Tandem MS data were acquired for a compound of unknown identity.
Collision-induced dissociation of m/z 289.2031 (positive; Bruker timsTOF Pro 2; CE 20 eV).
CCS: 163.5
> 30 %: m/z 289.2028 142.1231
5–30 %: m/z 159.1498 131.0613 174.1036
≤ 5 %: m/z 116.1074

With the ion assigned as [M+H]+, the free molecule has mass 289.2031 - 1.0073 = 288.1958.
Of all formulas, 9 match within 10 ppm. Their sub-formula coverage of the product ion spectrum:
C16H24N4O +2.8 ppm, 100%
C14H29N2O2P -2.9 ppm, 86%
C15H29ClN2O -3.5 ppm, 86%
C9H21FN10 +8.2 ppm, 86%
Result: C16H24N4O explains the most MS/MS signal at +2.8 ppm, RDBE 7.
Proposed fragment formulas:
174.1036 C10H12N3+, loss of C6H13NO
159.1498 C8H19N2O+, loss of C8H6N2
142.1231 C8H16NO+, loss of C8H9N3
131.0613 C8H7N2+, loss of C8H18N2O
The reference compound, OCC1CCN(CCNCc2cccc3cn[nH]c23)CC1, has the formula C16H24N4O.
